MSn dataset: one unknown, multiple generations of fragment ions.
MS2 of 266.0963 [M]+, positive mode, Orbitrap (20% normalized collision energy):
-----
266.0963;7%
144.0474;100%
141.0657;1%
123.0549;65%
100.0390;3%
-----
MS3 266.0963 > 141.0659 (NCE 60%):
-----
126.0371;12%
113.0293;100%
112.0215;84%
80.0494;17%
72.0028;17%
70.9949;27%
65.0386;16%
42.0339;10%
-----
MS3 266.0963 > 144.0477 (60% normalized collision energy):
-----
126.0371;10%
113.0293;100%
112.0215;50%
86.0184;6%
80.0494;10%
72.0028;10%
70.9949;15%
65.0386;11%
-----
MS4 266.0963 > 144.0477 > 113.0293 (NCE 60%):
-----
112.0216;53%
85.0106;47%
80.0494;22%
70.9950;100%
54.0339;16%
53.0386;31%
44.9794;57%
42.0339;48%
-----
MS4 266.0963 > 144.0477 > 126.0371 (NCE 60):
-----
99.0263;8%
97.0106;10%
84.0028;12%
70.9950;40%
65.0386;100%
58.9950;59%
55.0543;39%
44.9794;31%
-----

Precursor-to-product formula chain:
C12H16N3O2S+ -(C6H6N2O)-> C6H10NOS+ -(CH3O)-> C5H7NS+
C12H16N3O2S+ -(C6H6N2O)-> C6H10NOS+ -(H2O)-> C6H8NS+
1. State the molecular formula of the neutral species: C12H16N3O2S+
2. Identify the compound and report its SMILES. Cc1ncc(C[n+]2csc(CCO)c2C)c(=O)[nH]1
3. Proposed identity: Oxythiamine
